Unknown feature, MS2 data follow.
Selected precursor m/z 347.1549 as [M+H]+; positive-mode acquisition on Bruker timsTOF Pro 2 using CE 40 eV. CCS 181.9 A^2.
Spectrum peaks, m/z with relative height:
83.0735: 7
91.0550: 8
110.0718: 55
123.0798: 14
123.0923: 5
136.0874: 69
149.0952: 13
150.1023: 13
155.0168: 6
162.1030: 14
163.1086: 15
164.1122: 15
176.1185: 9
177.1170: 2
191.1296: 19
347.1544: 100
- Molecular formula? C17H22N4O2S
- Structure, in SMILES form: Cc1cccc(S(=O)(=O)N2CCCC(c3nnc4n3CCC4)C2)c1
